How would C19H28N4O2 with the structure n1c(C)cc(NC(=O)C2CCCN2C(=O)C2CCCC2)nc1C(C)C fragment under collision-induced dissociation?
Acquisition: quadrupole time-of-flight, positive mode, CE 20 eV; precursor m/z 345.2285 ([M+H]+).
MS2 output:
(152.119, 100) C8H14N3+|(166.124, 10) C10H16NO+|(194.119, 34) C11H16NO2+|(345.229, 49) C19H29N4O2+
Collision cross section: 191.7
